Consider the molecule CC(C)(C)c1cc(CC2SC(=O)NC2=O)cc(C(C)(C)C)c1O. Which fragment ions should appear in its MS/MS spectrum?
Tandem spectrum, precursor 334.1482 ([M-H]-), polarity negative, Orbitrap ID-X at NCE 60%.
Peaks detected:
      m/z intensità
-------------------
  41.9983       504
  72.9751        31
 191.0533        92
 206.0765       999
 231.1748       120
 257.1539        27
 263.1465       186
